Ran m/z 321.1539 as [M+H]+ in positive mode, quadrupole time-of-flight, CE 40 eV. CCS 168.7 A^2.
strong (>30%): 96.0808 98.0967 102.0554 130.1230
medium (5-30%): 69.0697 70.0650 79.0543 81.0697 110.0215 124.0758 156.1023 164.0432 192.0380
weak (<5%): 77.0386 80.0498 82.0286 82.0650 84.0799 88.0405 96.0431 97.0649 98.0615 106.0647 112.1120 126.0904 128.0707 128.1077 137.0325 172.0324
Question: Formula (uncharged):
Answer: C13H19F3N4O2
Question: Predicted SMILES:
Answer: COCC1CCCN(C(=O)Nc2cnn(CC(F)(F)F)c2)C1
